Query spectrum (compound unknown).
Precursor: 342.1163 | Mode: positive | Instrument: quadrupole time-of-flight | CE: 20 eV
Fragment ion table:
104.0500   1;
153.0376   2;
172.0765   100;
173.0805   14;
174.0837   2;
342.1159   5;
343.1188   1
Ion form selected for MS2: [M+H]+. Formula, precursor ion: C19H20NO3S+. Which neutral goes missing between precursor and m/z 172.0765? C8H10O2S. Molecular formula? C19H19NO3S. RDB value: 11. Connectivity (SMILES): COc1cccc(CS(=O)Cc2nc(-c3ccccc3)oc2C)c1.
